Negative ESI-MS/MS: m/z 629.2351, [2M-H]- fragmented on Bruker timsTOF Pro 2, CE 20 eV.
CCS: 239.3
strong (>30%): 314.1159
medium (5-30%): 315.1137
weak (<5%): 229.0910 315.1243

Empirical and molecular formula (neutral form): C16H17N3O4. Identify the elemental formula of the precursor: C32H33N6O8-.
